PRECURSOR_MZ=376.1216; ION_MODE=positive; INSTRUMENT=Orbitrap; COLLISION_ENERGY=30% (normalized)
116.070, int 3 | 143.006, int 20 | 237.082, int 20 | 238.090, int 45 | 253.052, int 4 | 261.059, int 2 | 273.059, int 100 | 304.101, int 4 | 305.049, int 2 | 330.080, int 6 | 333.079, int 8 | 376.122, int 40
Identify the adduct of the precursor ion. [M+H]+
Formula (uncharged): C19H19ClFN3O2
DBE: 11
Canonical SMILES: CCOC(=O)N(C)Cc1nc2ccccc2n1Cc1c(F)cccc1Cl
